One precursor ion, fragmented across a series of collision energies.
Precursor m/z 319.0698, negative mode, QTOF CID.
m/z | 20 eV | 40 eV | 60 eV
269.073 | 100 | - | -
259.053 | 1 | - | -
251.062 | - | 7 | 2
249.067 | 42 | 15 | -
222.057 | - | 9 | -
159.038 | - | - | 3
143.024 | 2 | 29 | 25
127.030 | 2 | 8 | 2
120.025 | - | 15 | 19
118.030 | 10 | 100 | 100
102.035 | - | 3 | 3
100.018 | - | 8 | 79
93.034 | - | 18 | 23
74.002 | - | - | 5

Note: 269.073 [C15H10FN2O2-] is the top peak at low CE, replaced by 118.030 [C7H4NO-] once the energy is high.
ADDUCT: [M-H]-
FRAGMENTS: 269.073 C15H10FN2O2-, 249.067 C15H9N2O2-, 120.025 C7H3FN-, 118.030 C7H4NO-, 100.018 C7H2N-, 93.034 C6H5O-
FORMULA: C16H11F3N2O2
SMILES: N#Cc1ccc(CNC(=O)c2ccccc2OC(F)F)c(F)c1
